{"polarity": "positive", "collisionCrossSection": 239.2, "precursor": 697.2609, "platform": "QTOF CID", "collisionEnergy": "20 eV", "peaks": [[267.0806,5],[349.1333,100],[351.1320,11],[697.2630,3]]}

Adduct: [2M+H]+
Formula: C16H20N4O3S
Precursor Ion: C32H41N8O6S2+
